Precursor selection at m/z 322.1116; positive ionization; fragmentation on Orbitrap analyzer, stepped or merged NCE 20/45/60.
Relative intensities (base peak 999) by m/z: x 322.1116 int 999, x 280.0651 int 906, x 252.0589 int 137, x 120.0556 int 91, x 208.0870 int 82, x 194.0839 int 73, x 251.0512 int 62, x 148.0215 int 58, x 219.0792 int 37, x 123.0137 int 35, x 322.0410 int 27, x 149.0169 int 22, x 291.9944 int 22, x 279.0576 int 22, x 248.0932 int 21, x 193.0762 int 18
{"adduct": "[M+H]+", "formula": "C17H15N5S", "smiles": "c12ccccc1c1nc(-c3cccnc3)nn1c(SCCC)n2"}
